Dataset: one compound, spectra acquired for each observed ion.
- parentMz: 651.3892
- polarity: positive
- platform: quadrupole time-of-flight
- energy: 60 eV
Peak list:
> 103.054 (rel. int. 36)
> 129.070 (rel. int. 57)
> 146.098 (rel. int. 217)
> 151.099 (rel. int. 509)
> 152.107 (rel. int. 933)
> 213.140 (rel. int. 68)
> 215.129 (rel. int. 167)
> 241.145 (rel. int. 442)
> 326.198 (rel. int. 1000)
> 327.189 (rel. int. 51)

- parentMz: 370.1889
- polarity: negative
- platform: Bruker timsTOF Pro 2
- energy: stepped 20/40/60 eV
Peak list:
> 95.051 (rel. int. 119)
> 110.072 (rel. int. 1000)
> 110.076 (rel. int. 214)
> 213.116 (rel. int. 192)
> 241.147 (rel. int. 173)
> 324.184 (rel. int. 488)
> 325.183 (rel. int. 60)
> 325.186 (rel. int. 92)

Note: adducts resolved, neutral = 325.1910 from 651.3892 as [2M+H]+, 325.1907 from 370.1889 as [M+HCOO]-.
formula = C18H23N5O
fragments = from the [M+HCOO]- precursor, 324.184 C18H22N5O-, 241.147 C14H17N4-, 213.116 C12H13N4-, 110.072 C5H8N3-
smiles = CCc1nnc2n1CCN(C(C(=O)NC1CC1)c1ccccc1)C2
